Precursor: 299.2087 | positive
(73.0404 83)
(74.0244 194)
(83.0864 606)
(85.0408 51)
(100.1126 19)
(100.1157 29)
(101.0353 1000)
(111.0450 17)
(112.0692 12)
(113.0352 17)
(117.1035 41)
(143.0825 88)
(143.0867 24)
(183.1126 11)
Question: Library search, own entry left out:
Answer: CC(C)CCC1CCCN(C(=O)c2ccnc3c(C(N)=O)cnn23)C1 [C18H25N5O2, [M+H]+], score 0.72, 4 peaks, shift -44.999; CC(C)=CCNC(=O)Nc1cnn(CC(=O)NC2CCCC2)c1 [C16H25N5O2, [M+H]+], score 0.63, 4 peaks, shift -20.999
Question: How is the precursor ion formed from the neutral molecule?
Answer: [M+H]+
Question: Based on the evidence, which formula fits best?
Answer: C14H26N4O3
Question: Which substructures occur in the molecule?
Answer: amide; urea
Question: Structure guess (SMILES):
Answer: CC(C)NC(=O)CNC(=O)NCC(=O)NC1CCCCC1
Question: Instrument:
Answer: Bruker timsTOF Pro 2
Question: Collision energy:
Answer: 60 eV
